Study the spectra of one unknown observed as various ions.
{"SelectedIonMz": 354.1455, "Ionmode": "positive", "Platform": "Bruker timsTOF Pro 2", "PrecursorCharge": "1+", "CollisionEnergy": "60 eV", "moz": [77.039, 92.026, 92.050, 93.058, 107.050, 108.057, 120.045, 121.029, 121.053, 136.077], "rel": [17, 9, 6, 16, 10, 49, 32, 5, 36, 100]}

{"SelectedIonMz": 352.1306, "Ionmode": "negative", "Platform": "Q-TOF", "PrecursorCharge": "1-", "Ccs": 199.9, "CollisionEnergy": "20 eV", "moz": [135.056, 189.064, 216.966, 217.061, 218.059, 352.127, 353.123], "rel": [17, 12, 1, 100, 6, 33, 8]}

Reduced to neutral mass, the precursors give 353.1382 from 354.1455 as [M+H]+, 353.1379 from 352.1306 as [M-H]-.
- Give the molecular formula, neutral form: C19H19N3O4
- Fragment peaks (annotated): from the [M-H]- precursor, 217.061 C11H9N2O3-; 135.056 C7H7N2O-
- Proposed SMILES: c1cc(C(N)=O)ccc1NC(=O)C1CC(=O)N(c2cccc(OC)c2)C1
- What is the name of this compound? N-(4-carbamoylphenyl)-1-(3-methoxyphenyl)-5-oxopyrrolidine-3-carboxamide
